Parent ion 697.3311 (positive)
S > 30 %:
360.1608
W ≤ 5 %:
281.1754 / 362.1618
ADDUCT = [2M+Na]+
FORMULA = C18H27NO3S
FRAGMENTS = 360.1608 C18H27NNaO3S+
INSTRUMENT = Bruker timsTOF Pro 2
COLLISION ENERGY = stepped 20/40/60 eV
CCS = 264.9
